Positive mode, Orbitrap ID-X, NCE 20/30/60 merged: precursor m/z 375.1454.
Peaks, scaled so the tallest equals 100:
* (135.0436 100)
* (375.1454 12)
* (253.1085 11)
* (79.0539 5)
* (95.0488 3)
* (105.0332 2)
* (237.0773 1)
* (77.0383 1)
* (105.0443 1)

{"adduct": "[M+H]+", "diagnostic_ions": "135.0436 = methylenedioxybenzyl or methoxybenzoyl", "formula": "C21H18N4O3", "rdbe": "15", "smiles": "Cc1ccc(-c2ccc3nn(Cc4ccc5c(c4)OCO5)c(=O)n3n2)cc1C"}
